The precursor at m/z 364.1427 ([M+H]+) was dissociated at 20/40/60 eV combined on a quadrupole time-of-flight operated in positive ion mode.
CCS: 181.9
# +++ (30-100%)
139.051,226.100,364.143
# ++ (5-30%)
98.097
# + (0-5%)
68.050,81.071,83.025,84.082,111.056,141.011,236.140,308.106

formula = C18H22ClN3O3
smiles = Cc1noc(CCC(=O)N2CCCC(COc3ccccc3Cl)C2)n1
